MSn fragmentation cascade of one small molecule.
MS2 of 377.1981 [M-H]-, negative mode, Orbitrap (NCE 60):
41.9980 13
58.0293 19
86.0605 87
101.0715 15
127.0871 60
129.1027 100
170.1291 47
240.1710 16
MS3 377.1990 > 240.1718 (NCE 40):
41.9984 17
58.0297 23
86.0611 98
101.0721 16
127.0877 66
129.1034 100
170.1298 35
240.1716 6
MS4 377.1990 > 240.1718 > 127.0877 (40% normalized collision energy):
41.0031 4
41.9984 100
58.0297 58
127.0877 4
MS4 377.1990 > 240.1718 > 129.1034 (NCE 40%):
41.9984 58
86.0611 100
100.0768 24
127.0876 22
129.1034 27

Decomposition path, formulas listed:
C19H26FN4O3- -(C7H4FNO)-> C12H22N3O2- -(C6H11NO)-> C6H11N2O-
C19H26FN4O3- -(C7H4FNO)-> C12H22N3O2- -(C6H9NO)-> C6H13N2O-
Give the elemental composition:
C19H27FN4O3
Structure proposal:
c1(NC(=O)N2CCCC(C(=O)NCCNC(=O)C(C)C)C2)ccccc1F
